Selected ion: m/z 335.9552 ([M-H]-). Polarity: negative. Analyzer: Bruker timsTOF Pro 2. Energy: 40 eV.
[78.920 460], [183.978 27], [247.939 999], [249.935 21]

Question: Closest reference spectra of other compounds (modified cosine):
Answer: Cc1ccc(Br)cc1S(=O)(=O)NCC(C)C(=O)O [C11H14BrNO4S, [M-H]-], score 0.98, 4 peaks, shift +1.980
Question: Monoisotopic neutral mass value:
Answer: 336.9620
Question: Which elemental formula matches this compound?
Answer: C10H12BrNO5S
Question: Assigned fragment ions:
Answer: 247.939 C7H7BrNO2S-; 78.920 Br-
Question: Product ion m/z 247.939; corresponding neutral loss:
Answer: C3H4O3
Question: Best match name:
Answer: (2S)-3-(3-bromo-5-methylbenzenesulfonamido)-2-hydroxypropanoic acid
Question: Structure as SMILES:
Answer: Cc1cc(Br)cc(S(=O)(=O)NCC(O)C(=O)O)c1
